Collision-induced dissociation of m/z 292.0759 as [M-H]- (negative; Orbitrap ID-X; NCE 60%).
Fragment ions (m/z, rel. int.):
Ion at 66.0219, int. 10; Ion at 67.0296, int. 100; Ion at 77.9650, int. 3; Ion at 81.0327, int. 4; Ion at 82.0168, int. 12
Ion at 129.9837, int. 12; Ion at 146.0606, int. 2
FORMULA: C13H15N3O3S
SMILES: n1cc(S(=O)(=O)NC2CCc3c(OC)cccc32)c[nH]1
